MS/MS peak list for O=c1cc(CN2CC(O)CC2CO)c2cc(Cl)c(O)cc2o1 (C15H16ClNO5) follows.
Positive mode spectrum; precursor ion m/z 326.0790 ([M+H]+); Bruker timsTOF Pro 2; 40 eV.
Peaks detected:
over 30%: m/z 197.0008 [C9H6ClO3+] 181.0057 [C9H6ClO2+]
5 to 30%: m/z 308.0692 [C15H15ClNO4+] 290.0583 [C15H13ClNO3+] 236.0479 [C12H11ClNO2+] 210.0322 [C10H9ClNO2+] 209.0006 [C10H6ClO3+] 201.0787 [C12H11NO2+] 183.0206 [C9H8ClO2+] 165.0104 [C9H6ClO+] 153.0102 [C8H6ClO+] 148.0520 82.0652 [C5H8N+] 68.0498 [C4H6N+]
CCS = 173.9
